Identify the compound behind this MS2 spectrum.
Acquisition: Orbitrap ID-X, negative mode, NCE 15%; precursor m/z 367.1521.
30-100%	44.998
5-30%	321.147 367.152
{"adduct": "[M+HCOO]-", "neutral_mass": "322.1529", "precursor_ion": "C17H23N2O7-", "fragments": "321.147 C16H21N2O5-; 44.998 CHO2-", "neutral_losses": "CH2O2 (formic acid from the adduct) to 321.147", "formula": "C16H22N2O5", "rdbe": "7", "groups": "alcohol, urea, benzene ring", "smiles": "CC(O)(CNC(=O)NC1CCOCC1)c1ccc2c(c1)OCO2"}
